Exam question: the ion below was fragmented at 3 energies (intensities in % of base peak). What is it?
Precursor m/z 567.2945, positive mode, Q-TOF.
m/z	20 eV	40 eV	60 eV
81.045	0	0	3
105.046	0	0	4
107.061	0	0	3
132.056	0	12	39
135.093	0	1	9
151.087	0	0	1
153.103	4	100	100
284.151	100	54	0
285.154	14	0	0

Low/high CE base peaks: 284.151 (C15H18N5O+) / 153.103 (C8H13N2O+).
{"adduct": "[2M+H]+", "formula": "C15H17N5O", "smiles": "N#Cc1ncccc1NCC1CCCOC1c1cn[nH]c1", "name": "3-({[(2R,3S)-2-(1H-pyrazol-4-yl)oxan-3-yl]methyl}amino)pyridine-2-carbonitrile"}
